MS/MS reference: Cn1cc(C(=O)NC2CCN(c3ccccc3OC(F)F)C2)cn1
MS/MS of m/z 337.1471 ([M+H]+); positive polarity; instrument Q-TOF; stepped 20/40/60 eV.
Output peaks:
109.0405:100 172.0758:12 178.0981:4 212.0888:6 297.1353:3 337.1482:43
